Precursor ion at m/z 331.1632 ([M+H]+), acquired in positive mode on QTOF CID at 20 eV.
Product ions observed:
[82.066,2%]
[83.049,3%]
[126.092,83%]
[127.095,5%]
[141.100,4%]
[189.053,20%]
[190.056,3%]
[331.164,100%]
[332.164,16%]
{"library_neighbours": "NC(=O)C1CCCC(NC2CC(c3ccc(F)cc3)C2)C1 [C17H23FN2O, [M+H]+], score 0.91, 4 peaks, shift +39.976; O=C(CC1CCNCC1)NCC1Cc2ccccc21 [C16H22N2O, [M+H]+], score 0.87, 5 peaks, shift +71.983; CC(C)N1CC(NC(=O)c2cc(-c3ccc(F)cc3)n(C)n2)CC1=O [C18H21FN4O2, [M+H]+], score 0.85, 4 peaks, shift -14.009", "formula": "C16H21F3N2O2", "fragments": "189.053 C9H8F3O+, 126.092 C7H12NO+, 83.049 C5H7O+", "rdbe": "6", "smiles": "O=C(CC1CCNCC1)NCc1ccc(OCC(F)(F)F)cc1"}
